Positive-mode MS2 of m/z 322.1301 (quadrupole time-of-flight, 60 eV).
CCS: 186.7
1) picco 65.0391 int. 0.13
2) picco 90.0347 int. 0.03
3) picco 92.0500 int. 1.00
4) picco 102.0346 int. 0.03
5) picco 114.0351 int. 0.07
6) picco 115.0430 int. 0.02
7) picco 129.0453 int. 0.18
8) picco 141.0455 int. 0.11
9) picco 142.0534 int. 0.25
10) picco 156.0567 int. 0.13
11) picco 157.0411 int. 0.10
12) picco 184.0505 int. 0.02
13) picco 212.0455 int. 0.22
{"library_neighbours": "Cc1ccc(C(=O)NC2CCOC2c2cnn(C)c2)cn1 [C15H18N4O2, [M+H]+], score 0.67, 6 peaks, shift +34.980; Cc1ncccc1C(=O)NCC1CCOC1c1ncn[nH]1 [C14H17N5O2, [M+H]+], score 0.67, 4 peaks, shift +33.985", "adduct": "[M+H]+", "formula": "C17H15N5O2", "fragments": "212.0455 C11H6N3O2+, 142.0534 C9H6N2+, 92.0500 C6H6N+", "rdbe": "13", "smiles": "Cc1cccc(C(=O)Nc2ccc(-n3ccc(C(N)=O)n3)cc2)n1"}
